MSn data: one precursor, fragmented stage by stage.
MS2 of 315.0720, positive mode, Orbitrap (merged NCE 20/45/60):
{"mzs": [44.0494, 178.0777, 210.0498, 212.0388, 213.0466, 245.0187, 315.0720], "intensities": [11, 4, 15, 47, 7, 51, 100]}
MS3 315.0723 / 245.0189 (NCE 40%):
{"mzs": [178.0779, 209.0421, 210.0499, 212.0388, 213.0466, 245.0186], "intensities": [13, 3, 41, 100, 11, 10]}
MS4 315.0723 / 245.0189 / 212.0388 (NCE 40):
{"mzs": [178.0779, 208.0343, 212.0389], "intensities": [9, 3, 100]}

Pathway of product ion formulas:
C17H16ClN2S+, minus C3H6N2 gives C14H10ClS+, minus HS gives C14H9Cl+
Precursor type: [M+H]+. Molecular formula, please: C17H15ClN2S. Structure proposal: Clc1ccc2c(c1)C(C1=NCCN1)c1ccccc1CS2. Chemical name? 2-(2-chloro-6,11-dihydrodibenzo[b,e]thiepin-11-yl)-4,5-dihydro-1H-imidazole.
